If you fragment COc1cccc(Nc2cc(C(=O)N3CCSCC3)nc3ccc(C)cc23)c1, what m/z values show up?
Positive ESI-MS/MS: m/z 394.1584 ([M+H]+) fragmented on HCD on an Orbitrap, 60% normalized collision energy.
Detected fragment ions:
m/z	intensité	attribution
281.1287	10
263.1179	36	C17H15N2O+
262.1101	2	C17H14N2O+
248.0944	100	C16H12N2O+
232.0997	10	C16H12N2+
231.0918	2	C16H11N2+
220.0996	20	C15H12N2+
130.0651	3
